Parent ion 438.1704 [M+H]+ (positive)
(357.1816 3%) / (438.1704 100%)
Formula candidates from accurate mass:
C21H23N7O2S (-0.6 ppm), C23H26F3NO2S (-1.2 ppm), C11H29FN7O6PS (+2.2 ppm), C16H27N3O11 (-3.3 ppm), C20H28Cl2F3N3 (+4.3 ppm); 95 CHNOPSFCl formulas within 5 ppm
Best-fit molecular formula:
C21H23N7O2S
Assign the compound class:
Organic nitrogen compounds > Organonitrogen compounds > Amines
Give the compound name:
Pazopanib
Connectivity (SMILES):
Cc1ccc(Nc2nccc(N(C)c3ccc4c(C)n(C)nc4c3)n2)cc1S(N)(=O)=O
Which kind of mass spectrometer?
Orbitrap ID-X
Energy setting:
20% (normalized)
